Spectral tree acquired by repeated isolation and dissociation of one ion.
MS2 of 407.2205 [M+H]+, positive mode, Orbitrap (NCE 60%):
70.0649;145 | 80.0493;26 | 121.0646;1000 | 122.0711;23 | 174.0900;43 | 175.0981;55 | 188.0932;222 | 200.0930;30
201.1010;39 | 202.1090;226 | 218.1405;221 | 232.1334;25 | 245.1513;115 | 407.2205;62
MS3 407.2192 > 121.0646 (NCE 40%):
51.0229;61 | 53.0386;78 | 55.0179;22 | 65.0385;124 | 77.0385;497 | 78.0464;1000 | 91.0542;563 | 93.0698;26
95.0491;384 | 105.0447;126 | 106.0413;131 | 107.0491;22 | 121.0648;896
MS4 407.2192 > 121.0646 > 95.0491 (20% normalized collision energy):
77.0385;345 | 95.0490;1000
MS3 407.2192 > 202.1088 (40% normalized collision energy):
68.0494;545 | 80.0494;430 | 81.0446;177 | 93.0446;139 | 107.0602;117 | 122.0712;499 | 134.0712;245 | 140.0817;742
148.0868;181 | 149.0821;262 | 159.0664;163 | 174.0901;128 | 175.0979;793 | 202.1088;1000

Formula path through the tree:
C22H27N6O2+ -(C14H18N6O)-> C8H9O+ -(C2H2)-> C6H7O+
C22H27N6O2+ -(C12H15NO2)-> C10H12N5+
1. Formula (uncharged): C22H26N6O2
2. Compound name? 1-(4-{3-CYCLOPROPYL-[1,2,4]TRIAZOLO[4,3-B]PYRIDAZIN-7-YL}PIPERAZIN-1-YL)-3-(4-METHOXYPHENYL)PROPAN-1-ONE
3. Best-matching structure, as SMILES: COc1ccc(CCC(=O)N2CCN(c3cnn4c(C5CC5)nnc4c3)CC2)cc1
